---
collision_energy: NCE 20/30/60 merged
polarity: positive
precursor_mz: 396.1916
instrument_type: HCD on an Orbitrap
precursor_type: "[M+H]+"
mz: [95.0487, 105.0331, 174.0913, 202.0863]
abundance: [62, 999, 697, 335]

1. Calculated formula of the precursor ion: C22H26N3O4+
2. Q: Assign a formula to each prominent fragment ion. 202.0863 C12H12NO2+, 174.0913 C11H12NO+, 105.0331 C7H5O+, 95.0487 C6H7O+
3. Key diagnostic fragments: 105.0331 = benzoyl
4. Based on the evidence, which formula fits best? C22H25N3O4
5. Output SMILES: C1CN(C(=O)c2ccoc2)CCC1NC(=O)C1CCCN1C(=O)c1ccccc1
